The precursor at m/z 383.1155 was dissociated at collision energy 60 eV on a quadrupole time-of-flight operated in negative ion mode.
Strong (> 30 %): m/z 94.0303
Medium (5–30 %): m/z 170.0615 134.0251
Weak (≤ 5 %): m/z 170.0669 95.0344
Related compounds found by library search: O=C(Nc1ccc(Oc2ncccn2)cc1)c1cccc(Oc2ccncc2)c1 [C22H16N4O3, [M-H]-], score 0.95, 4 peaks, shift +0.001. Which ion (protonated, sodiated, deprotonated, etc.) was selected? [M-H]-. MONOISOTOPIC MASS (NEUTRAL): 384.1222. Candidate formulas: C22H16N4O3 (+1.4 ppm), C21H20O7 (+4.9 ppm), C22H16F4N2 (-5.7 ppm), C15H23ClF2N2O5 (-9.3 ppm), C12H26ClN6O2PS (-9.5 ppm); 140 CHNOPSFCl formulas within 10 ppm. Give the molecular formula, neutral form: C22H16N4O3. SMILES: O=C(Nc1ccc(Oc2ncccn2)cc1)c1ccc(Oc2ccncc2)cc1.
